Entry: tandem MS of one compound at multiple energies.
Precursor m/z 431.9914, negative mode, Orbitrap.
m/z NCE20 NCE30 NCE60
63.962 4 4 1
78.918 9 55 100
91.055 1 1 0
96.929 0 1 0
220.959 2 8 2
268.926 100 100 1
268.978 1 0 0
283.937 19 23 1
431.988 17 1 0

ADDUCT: [M-H]-
FORMULA: C19H16BrNO4S
SMILES: O=C(O)C(Cc1ccccc1)NS(=O)(=O)c1ccc(Br)c2ccccc12
